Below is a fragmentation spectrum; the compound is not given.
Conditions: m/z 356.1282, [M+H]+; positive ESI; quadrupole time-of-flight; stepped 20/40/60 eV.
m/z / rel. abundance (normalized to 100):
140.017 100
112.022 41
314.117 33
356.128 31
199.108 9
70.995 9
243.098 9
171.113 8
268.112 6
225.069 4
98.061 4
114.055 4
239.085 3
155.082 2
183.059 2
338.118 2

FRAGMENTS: 314.117 C13H20N3O4S+, 140.017 C6H6NOS+, 112.022 C5H6NS+
FORMULA: C15H21N3O5S
GROUPS: carboxylic acid; amide; morpholine; thiazole
SMILES: C(=O)(O)CN(CC1CN(C(=O)c2sc(C)nc2C)CCO1)C(C)=O
NAME: 2-(N-{[4-(2,4-dimethyl-1,3-thiazole-5-carbonyl)morpholin-2-yl]methyl}acetamido)acetic acid
